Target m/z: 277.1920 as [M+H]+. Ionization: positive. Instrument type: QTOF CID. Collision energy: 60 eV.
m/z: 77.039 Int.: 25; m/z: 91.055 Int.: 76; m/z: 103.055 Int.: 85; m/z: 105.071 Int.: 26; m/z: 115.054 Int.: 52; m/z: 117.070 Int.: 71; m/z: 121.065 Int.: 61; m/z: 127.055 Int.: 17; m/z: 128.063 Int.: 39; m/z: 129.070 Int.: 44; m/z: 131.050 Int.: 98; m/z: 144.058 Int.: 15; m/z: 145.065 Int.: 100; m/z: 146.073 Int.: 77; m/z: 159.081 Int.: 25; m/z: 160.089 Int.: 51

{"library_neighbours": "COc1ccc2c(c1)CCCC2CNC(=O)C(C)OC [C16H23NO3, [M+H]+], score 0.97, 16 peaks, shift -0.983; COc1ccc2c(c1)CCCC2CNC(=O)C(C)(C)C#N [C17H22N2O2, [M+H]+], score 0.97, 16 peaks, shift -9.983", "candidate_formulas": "C13H25FN2O3 (-0.7 ppm), C9H24N8S (+0.9 ppm), C14H29O3P (-2.6 ppm), C16H24N2O2 (+3.4 ppm), C9H21FN8O (+9.0 ppm); 9 CHNOPSFCl formulas within 10 ppm", "formula": "C16H24N2O2", "diagnostic_ions": "91.055 = benzyl/tropylium", "smiles": "COc1ccc2c(c1)CCCC2CNC(=O)CN(C)C"}
